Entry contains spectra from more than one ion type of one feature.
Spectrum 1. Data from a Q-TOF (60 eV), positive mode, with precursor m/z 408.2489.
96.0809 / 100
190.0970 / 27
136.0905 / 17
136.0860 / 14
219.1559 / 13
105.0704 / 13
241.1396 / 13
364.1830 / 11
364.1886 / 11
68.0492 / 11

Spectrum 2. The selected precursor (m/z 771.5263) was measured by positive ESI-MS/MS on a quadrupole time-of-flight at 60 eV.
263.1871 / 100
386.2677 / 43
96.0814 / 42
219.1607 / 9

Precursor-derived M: 385.2597 from 408.2489 as [M+Na]+; 385.2595 from 771.5263 as [2M+H]+.
formula	C20H31N7O
fragments	from the [M+Na]+ precursor, 364.1830 C17H23N7NaO+; 219.1559 C10H20N4Na+; 190.0970 C10H12N3O+; 136.0860 C7H10N3+; 96.0809 C6H10N+
smiles	CC(C)N(C)c1cnn(C2CCCN(Cc3nnc(C4CC4)n3C)C2)c(=O)c1
